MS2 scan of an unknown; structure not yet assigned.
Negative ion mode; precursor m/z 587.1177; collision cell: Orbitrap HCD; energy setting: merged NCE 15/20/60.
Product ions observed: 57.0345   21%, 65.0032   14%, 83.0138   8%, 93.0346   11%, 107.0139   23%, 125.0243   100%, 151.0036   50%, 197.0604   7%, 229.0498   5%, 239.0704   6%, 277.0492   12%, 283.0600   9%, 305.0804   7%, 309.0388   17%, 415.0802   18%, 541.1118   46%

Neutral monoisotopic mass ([M+HCOO]-): 587.1177 - 44.9982 = 542.1195 Da
Entry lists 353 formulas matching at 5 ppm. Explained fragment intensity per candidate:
C27H22N6O3S2 0.0 ppm, 100%
C20H24Cl2N8O6 -0.2 ppm, 100%
C30H22O10 -3.3 ppm, 100%
Tie-break: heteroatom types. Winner C30H22O10 (-3.3 ppm, RDBE 20); runner-up C27H22N6O3S2 needs more element kinds.
Observed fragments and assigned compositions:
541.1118 C30H21O10-, loss of formic acid from the adduct (CH2O2)
151.0036 C7H3O4-, loss of C24H20O8
125.0243 C6H5O3-, loss of C25H18O9
107.0139 C6H3O2-, loss of C25H20O10
57.0345 C3H5O-, loss of C28H18O11
Matched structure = Chamaejasmine, C30H22O10, Oc1cc(O)cc2c1C(=O)C(C1C(=O)c3c(O)cc(O)cc3OC1c1ccc(O)cc1)C(c1ccc(O)cc1)O2
Exact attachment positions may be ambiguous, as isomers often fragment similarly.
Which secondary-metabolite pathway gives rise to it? Shikimates and Phenylpropanoids / Flavonoids / Flavanones
Most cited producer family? Thymelaeaceae
